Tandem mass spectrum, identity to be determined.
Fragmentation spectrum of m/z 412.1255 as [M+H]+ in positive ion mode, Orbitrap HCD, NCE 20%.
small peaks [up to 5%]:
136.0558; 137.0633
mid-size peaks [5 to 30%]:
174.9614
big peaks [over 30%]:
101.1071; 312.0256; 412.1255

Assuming [M+H]+, subtracting the adduct gives 412.1255 - 1.0073 = 411.1182 Da for the neutral.
Accurate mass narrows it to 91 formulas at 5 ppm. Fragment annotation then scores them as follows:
C19H23ClFN3O2S -0.3 ppm, 100%
C17H19F2N5O3S +1.4 ppm, 100%
C14H20F3N5O4S -1.4 ppm, 100%
C14H24Cl2FN7S +1.8 ppm, 100%
C15H21F4N5S2 +1.9 ppm, 100%
NOTE: C19H23ClFN3O2S and C15H21F4N5S2 tie on coverage -> reporting C19H23ClFN3O2S (-0.3 ppm, RDBE 9)
Product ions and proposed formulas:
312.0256 C14H12ClFNO2S+, loss of C5H12N2
174.9614 C6H4ClO2S+, loss of C13H20FN3
136.0558 C8H7FN+, loss of C11H17ClN2O2S
101.1071 C5H13N2+, loss of C14H11ClFNO2S
Verdict: c1cc(C(CNS(=O)(=O)c2ccc(Cl)cc2)N2CCN(C)CC2)ccc1F (formula C19H23ClFN3O2S).
